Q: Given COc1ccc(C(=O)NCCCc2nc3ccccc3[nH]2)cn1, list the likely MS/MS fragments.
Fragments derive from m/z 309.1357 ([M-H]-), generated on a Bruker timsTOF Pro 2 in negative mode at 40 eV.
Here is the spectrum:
76.020 = 19; 93.023 = 4; 94.029 = 9; 108.046 = 45; 117.047 = 2; 131.061 = 35; 143.060 = 2; 151.051 = 53; 151.058 = 7; 157.077 = 100; 163.050 = 16; 309.137 = 16
Collision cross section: 174.8
